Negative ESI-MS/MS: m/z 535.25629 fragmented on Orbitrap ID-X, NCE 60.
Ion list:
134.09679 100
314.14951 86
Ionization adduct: [M+HCOO]-. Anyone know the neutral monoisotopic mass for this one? 490.2580. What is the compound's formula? C28H34N4O4. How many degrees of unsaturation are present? 14. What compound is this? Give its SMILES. CC(C)c1ccc(NC(=O)CN2C(=O)C3CCCCN3c3ccc(C(=O)N4CCOCC4)cc32)cc1.
